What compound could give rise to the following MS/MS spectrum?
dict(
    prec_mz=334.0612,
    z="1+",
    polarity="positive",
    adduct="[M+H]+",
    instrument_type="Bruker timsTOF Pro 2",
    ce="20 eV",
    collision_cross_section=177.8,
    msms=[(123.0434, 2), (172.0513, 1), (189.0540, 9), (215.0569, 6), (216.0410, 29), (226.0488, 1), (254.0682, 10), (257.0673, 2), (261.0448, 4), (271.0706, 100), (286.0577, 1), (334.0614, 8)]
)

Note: [M+H]+ assumed; M = 334.0612 - 1.0073 = 333.0539 Da.
Accurate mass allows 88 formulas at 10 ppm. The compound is C13H11N5O4S (+2.2 ppm, 11 rings plus double bonds).
Product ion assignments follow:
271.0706 C12H9N5O3+, loss of CH3OS
254.0682 C12H8N5O2+, loss of CH4O2S
Fragment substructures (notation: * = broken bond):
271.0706 *Cc1noc(-c2ccn(-c3cccc([N+](=O)[O-])c3)n2)n1
254.0682 *Cc1noc(-c2ccn(-c3cccc([N+](*)=O)c3)n2)n1
Output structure CS(=O)Cc1noc(-c2ccn(-c3cccc([N+](=O)[O-])c3)n2)n1, formula C13H11N5O4S.
